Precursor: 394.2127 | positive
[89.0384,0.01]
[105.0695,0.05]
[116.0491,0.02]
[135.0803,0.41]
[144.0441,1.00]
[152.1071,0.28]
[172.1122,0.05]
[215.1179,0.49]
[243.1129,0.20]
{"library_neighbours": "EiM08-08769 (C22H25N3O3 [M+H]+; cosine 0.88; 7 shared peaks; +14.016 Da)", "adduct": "[M+H]+", "formula": "C23H27N3O3", "fragments": "215.1179 C13H15N2O+; 144.0441 C9H6NO+; 135.0803 C9H11O+", "smiles": "c1c(C(=O)NC(C(=O)NCCc2ccc(OC)cc2)C(C)C)[nH]c2ccccc12", "name": "EiM08-08651", "instrument": "Orbitrap ID-X", "collision_energy": "stepped or merged NCE 20/30/60"}
